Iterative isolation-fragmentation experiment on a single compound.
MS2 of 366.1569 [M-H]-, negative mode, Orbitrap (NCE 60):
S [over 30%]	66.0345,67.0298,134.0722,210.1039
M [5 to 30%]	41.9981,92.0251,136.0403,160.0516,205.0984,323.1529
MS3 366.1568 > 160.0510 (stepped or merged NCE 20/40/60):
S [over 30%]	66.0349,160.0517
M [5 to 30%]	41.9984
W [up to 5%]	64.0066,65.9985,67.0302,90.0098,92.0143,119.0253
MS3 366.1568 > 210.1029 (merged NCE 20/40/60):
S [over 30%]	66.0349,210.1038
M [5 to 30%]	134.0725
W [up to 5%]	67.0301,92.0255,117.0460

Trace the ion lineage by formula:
C19H20N5O3- -(C11H14N2O2)-> C8H6N3O-
C19H20N5O3- -(C6H8N2O3)-> C13H12N3-
Question: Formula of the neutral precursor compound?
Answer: C19H21N5O3
Question: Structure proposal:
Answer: Nc1nc(C2CC2)ncc1C(=O)Nc1cccc(C(=O)N2CCOCC2)c1
Question: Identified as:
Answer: 4-amino-2-cyclopropyl-N-[3-(morpholine-4-carbonyl)phenyl]pyrimidine-5-carboxamide
